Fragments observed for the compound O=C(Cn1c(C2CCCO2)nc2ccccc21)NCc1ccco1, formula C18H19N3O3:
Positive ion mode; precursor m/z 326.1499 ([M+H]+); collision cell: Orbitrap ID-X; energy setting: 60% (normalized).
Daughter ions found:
LARGE, > 30 %: 81.0331
MEDIUM, 5–30 %: 53.0383 / 71.0488 / 171.0915 / 183.0916
SMALL, ≤ 5 %: 119.0600 / 157.0757 / 159.0914 / 169.0759 / 189.1021 / 201.1020 / 228.1132
